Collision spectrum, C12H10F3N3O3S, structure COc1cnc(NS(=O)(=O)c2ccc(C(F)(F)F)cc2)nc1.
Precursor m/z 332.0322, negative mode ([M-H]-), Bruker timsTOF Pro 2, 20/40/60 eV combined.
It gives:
mz | Relative intensity | Ion
----- | ----- | -----
332.033 | 64 | C12H9F3N3O3S-
317.009 | 48 | C11H6F3N3O3S-
268.070 | 31 | 
253.047 | 60 | 
248.995 | 26 | 
212.044 | 100 | 
208.989 | 11 | C7H4F3O2S-
185.033 | 13 | 
165.027 | 3 | 
161.022 | 8 | 
145.027 | 30 | C7H4F3-
Collision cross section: 168.3
